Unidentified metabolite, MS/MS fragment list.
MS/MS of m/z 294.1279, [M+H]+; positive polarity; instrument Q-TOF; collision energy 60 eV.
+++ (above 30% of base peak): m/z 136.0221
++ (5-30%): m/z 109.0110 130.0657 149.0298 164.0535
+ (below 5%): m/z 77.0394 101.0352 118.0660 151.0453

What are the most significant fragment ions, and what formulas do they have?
164.0535 C9H10NS+; 151.0453 C8H9NS+; 149.0298 C8H7NS+; 136.0221 C7H6NS+; 130.0657 C9H8N+; 109.0110 C6H5S+
Formula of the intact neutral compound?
C14H19N3O2S
Substructures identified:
amide, aniline nitrogen, urea, thioether, benzene ring
Give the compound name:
1-[2-(3,4-dihydro-2H-1,4-benzothiazin-4-yl)acetyl]-3-(propan-2-yl)urea
Can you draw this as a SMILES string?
CC(C)NC(=O)NC(=O)CN1CCSc2ccccc21
